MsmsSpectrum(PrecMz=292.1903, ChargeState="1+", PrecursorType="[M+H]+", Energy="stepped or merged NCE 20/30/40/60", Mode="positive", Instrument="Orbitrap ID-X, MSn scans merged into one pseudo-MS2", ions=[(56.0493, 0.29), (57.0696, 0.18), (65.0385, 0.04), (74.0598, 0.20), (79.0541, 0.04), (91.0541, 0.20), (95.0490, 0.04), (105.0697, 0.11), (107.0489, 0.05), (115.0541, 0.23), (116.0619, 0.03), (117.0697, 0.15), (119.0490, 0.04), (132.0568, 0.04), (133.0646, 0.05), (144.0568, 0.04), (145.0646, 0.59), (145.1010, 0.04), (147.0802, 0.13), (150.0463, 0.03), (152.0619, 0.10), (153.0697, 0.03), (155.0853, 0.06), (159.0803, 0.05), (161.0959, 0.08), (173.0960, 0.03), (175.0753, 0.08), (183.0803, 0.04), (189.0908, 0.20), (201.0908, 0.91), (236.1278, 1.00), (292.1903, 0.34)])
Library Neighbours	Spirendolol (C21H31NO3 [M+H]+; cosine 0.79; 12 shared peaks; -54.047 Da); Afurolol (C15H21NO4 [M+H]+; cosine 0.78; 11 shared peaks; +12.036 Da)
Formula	C17H25NO3
Smiles	CC(C)(C)NCC(O)COc1cccc2c1CCCC2=O
Name	Levobunolol
